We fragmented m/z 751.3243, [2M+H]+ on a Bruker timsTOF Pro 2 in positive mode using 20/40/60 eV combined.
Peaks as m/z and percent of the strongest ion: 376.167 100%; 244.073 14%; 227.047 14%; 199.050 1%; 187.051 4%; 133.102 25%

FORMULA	C22H21N3O3
GROUPS	amide; benzene ring; furan; pyrimidine
SMILES	Cc1ccc(C)c(C(C)NC(=O)Cn2cnc3c(oc4ccccc43)c2=O)c1
